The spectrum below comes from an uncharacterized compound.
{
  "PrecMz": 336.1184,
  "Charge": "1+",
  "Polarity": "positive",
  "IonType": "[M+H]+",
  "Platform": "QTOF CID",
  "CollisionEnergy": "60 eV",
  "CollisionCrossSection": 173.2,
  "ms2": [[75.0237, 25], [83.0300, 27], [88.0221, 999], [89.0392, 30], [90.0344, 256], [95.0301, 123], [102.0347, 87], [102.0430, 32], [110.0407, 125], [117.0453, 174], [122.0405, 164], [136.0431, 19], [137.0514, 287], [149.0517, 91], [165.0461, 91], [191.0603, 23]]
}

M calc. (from [M+H]+): 336.1184 - 1.0073 = 335.1111 Da
formula_candidates=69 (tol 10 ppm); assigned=C16H18FN3O2S; error=+2.2 ppm; rdbe=9
Identify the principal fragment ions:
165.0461 C8H6FN2O+, loss of C8H13NOS
149.0517 C8H6FN2+, loss of C8H13NO2S
137.0514 C7H6FN2+, loss of C9H13NO2S
95.0301 C6H4F+, loss of C10H15N3O2S
88.0221 C3H6NS+, loss of C13H13FN2O2
Substructure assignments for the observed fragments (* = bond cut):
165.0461 *c1nc(-c2ccccc2F)no1
95.0301 *c1ccccc1F
88.0221 *C1CSCN1*
Final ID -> CC(C)(C)C(=O)N1CSCC1c1nc(-c2ccccc2F)no1 | C16H18FN3O2S
